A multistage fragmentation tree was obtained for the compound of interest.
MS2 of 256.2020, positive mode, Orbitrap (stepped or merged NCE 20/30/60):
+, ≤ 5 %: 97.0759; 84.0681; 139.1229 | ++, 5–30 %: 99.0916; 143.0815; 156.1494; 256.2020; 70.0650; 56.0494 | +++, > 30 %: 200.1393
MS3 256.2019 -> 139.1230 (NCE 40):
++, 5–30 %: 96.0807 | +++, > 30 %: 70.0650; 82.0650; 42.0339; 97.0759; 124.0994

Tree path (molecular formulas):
C13H26N3O2+ -(C5H11NO2)-> C8H15N2+
Precursor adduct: [M+H]+. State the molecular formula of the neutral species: C13H25N3O2. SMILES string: CC(C)(C)OC(=O)N1CCN(CC2CNC2)CC1.
